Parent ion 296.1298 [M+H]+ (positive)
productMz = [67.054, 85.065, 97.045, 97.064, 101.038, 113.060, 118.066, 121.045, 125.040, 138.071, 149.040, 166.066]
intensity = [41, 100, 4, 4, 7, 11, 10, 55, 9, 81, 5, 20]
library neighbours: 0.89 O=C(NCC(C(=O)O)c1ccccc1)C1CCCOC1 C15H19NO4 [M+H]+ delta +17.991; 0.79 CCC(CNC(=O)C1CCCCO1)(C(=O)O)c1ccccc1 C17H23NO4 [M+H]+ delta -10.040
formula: C15H18FNO4
precursor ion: C15H19FNO4+
fragments: 166.066 C9H9FNO+, 138.071 C8H9FN+, 125.040 C7H6FO+, 121.045 C8H6F+, 113.060 C6H9O2+, 101.038 C8H5+, 85.065 C5H9O+, 67.054 C5H7+
smiles: C1COCCC1C(=O)NCC(C(=O)O)c1ccc(F)cc1
name: 2-(4-fluorophenyl)-3-[(oxan-4-yl)formamido]propanoic acid
instrument: Bruker timsTOF Pro 2
collision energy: 40 eV
ccs: 163.0
